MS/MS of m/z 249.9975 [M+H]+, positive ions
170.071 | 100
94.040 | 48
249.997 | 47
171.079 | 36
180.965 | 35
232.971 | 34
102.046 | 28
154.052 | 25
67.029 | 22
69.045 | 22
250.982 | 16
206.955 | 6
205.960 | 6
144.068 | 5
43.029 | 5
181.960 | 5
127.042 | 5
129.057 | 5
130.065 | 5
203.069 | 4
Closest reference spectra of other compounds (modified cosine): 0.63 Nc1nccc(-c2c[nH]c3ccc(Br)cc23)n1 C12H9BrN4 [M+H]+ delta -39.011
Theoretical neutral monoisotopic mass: 248.9902
Suggest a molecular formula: C10H8BrN3
Annotated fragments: 232.971 C10H6BrN2+, 171.079 C10H9N3+, 170.071 C10H8N3+, 154.052 C10H6N2+, 94.040 C4H4N3+
Assigned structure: Nc1nccc(-c2ccc(Br)cc2)n1
Which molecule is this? 4-(4-bromophenyl)pyrimidin-2-amine
Which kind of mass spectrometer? Orbitrap ID-X
Which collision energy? NCE 60%
